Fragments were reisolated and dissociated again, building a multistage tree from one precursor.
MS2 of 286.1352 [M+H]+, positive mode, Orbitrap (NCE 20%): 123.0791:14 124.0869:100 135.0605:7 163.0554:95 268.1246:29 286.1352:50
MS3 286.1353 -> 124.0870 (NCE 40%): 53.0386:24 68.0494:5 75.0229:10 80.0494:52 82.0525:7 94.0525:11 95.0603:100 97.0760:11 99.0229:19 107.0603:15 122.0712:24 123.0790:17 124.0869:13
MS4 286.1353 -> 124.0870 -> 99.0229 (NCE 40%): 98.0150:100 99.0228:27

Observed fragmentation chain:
C16H17FN3O+ -(C10H7FO)-> C6H10N3+
- Formula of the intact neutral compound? C16H16FN3O
- Output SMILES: Cc1cc(CNC(=O)C2CC2c2ccc(F)cc2)ncn1
